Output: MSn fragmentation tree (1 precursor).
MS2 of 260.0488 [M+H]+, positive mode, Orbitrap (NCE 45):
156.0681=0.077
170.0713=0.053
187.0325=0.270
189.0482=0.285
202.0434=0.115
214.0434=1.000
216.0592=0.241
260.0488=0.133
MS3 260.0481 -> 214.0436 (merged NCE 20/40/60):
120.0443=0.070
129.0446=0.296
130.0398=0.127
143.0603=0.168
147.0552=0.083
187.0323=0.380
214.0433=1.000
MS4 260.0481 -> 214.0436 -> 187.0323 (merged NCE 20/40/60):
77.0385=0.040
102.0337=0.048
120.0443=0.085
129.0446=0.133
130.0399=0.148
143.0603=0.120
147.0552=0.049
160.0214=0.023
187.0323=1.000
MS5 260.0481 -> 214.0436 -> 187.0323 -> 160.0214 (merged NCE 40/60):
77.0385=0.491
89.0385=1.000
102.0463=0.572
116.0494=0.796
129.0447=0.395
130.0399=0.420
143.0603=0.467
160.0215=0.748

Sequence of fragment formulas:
C12H10N3O2S+ -(CH2O2)-> C11H8N3S+ -(CHN)-> C10H7N2S+ -(CHN)-> C9H6NS+
- Determine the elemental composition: C12H9N3O2S
- Identify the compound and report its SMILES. O=C([O-])C[n+]1c(-c2cscn2)[nH]c2ccccc21
